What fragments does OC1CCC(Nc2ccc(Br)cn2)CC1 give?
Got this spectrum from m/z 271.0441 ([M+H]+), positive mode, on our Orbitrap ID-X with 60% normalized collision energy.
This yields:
ABUNDANT (above 30% of base peak): 79.054 [C6H7+] 81.070 [C6H9+] 94.052 [C5H6N2+] 172.971 [C5H6BrN2+] | LESS ABUNDANT (5-30%): 53.038 [C4H5+] 67.041 [C4H5N+] 155.944 [C5H3BrN+] 173.955 | LOW ABUNDANCE (below 5%): 41.038 [C3H5+] 43.018 [C2H3O+] 55.054 [C4H7+] 57.033 [C3H5O+] 65.038 [C5H5+] 95.049 [C6H7O+]
